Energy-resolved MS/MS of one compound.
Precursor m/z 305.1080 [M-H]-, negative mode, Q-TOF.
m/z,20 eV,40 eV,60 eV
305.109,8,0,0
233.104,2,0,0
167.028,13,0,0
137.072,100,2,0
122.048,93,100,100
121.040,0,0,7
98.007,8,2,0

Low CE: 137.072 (C7H9N2O-) most intense. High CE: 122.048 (C6H6N2O-) most intense.
{"formula": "C14H18N4O2S", "smiles": "COc1ccc(NC(=O)NC(C)c2ncc(C)s2)c(C)n1"}
